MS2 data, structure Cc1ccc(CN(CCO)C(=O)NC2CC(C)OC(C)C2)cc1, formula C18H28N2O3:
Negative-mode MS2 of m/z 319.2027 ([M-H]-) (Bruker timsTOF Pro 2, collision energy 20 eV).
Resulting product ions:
ion 146.097: 100 / ion 319.203: 46 / ion 164.120: 10 / ion 164.115: 8 / ion 275.138: 7
CCS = 185.1
